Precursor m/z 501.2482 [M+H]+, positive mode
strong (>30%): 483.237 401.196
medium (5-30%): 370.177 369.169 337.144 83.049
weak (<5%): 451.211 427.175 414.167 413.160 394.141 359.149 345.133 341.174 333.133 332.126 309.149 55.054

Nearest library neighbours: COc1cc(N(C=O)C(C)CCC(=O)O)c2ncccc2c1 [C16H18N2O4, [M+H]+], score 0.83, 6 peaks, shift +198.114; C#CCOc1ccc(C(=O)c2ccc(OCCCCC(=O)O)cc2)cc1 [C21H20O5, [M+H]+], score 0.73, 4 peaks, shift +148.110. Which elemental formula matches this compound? C28H36O8. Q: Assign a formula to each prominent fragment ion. 483.237 C28H35O7+, 401.196 C23H29O6+, 369.169 C22H25O5+, 337.144 C21H21O4+, 83.049 C5H7O+. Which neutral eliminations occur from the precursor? H2O (water) to 483.237. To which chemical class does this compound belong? Tannins. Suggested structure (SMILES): CC=C(C)C(=O)Oc1c(OC)c(OC)cc2c1-c1c(cc(OC)c(OC)c1OC)CC(C)(O)C(C)C2. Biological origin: Schisandra chinensis. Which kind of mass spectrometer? Orbitrap ID-X. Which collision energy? NCE 15%.
